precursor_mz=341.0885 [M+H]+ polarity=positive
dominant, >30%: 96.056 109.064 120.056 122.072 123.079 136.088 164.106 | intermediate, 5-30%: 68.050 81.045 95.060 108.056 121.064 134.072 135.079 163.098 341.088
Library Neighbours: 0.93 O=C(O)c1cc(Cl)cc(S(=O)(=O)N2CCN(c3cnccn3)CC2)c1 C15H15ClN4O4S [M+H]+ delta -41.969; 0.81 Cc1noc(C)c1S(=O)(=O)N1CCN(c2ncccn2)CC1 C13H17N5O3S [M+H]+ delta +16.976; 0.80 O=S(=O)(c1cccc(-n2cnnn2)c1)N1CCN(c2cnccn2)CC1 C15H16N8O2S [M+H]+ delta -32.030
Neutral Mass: 340.0806
Formula: C14H14F2N4O2S
Fragments: 163.098 C8H11N4+, 122.072 C6H8N3+, 120.056 C6H6N3+, 96.056 C4H6N3+, 68.050 C4H6N+
Name: 2-[4-(3,5-difluorobenzenesulfonyl)piperazin-1-yl]pyrazine
Smiles: O=S(=O)(c1cc(F)cc(F)c1)N1CCN(c2cnccn2)CC1
Instrument: Bruker timsTOF Pro 2
Collision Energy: 40 eV
Ccs: 174.4
